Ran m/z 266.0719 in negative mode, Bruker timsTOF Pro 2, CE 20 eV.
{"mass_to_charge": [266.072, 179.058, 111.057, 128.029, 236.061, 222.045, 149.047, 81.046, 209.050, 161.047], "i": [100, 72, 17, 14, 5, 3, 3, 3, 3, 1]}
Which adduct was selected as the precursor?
[M-H]-
MolecularFormula:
C10H13N5O2S
Top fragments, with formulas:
236.061 C9H10N5OS-; 222.045 C8H8N5OS-; 128.029 C4H6N3S-; 111.057 C5H7N2O-
Which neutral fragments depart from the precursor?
CH2O (formaldehyde) to 236.061
Structure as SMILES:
CCc1nnc(NC(=O)c2cnn(CCO)c2)s1
